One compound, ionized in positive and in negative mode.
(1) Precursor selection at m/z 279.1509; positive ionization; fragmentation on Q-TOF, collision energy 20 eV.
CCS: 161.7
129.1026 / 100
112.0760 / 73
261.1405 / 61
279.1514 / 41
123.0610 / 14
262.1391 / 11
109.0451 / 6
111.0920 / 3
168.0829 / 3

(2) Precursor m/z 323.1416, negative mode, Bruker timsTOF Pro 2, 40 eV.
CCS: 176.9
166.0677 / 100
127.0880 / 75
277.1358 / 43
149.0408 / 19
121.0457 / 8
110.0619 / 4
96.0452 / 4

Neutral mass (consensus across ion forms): 278.1436 from 279.1509 as [M+H]+; 278.1434 from 323.1416 as [M+HCOO]-
Question: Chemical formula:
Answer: C15H19FN2O2
Question: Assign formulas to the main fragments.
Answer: from the [M+H]+ precursor, 261.1405 C15H18FN2O+, 129.1026 C6H13N2O+, 123.0610 C8H8F+, 112.0760 C6H10NO+, 109.0451 C7H6F+
Question: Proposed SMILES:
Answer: CC1(CNC(=O)CCc2ccc(F)cc2)CCC(=O)N1
